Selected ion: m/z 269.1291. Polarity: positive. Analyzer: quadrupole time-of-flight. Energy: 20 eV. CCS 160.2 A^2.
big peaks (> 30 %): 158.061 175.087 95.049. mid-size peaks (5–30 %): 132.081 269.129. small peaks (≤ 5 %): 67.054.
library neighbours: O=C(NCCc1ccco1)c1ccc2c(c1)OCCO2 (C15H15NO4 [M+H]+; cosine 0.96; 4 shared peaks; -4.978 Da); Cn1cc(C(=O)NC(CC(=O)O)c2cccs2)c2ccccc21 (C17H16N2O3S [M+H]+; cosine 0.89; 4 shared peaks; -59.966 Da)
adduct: [M+H]+
formula: C16H16N2O2
smiles: Cn1cc(C(=O)NCCc2ccco2)c2ccccc21
